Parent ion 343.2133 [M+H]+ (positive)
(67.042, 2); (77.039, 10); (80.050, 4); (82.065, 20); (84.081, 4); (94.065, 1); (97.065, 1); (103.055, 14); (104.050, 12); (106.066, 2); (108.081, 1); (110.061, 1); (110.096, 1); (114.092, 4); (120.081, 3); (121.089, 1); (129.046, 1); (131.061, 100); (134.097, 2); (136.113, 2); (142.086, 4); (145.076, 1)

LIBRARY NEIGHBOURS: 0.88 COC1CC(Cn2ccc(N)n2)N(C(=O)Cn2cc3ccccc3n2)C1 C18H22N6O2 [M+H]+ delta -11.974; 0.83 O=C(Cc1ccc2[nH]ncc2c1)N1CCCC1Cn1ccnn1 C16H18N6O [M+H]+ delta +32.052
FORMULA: C19H26N4O2
PRECURSOR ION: C19H27N4O2+
FRAGMENTS: 131.061 C8H7N2+; 82.065 C5H8N+; 77.039 C6H5+
RDBE: 9
SMILES: COC1CC(CN2CCCC2)N(C(=O)Cn2ncc3ccccc32)C1
INSTRUMENT: Bruker timsTOF Pro 2
COLLISION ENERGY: 60 eV
CCS: 177.2
